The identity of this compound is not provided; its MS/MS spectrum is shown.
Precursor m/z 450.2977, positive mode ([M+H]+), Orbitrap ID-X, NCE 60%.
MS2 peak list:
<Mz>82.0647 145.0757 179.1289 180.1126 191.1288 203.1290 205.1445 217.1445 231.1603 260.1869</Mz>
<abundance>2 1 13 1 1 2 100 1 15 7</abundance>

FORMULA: C25H35N7O
SMILES: Cc1cc(N2CCCC2)nc(N2CCN(CC(=O)N3CCN(c4ccccc4)CC3)CC2)n1
